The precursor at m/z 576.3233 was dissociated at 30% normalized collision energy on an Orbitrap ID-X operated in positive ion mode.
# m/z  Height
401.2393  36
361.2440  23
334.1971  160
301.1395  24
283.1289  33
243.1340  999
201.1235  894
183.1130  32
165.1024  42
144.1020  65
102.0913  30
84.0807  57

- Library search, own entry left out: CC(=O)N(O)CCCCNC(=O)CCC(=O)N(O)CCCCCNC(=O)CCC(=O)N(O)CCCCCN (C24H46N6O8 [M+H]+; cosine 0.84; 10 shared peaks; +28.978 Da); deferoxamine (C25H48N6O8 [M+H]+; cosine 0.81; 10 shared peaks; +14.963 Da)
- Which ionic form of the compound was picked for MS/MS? [M+H]+
- Neutral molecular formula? C25H45N5O10
- Which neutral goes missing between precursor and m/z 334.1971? C11H18N2O4
- Compound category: Fatty Acyls / Fatty amides
- Canonical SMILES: CC(=O)N(O)CCCCCNC(=O)CCC(=O)N(O)CCCCCNC(=O)CCC(=O)N(O)CCCCC(=O)O
- Record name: MFO-1
